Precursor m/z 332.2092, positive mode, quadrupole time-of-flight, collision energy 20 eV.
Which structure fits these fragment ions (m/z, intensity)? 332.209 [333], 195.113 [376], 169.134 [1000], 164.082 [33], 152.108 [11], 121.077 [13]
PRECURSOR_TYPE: [M+H]+
Determine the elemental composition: C17H25N5O2
Double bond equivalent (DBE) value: 8
Anyone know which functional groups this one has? lactam, urea, piperidine, pyrazole
Inferred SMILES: O=C(NC1CCc2cn[nH]c2C1)N1CCC(N2CCCC2=O)CC1
